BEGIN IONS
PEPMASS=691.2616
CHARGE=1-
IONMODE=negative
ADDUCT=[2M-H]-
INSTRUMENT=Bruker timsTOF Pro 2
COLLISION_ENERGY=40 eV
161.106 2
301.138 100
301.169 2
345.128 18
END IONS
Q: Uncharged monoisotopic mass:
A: 346.1351
Q: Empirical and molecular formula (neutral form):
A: C18H22N2O3S
Q: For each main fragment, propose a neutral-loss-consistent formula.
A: 345.128 C18H21N2O3S-, 301.138 C17H21N2OS-
Q: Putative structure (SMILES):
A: COc1ccccc1N1CCN(Cc2cc(C(=O)O)sc2C)CC1
Q: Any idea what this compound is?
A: 4-{[4-(2-methoxyphenyl)piperazin-1-yl]methyl}-5-methylthiophene-2-carboxylic acid
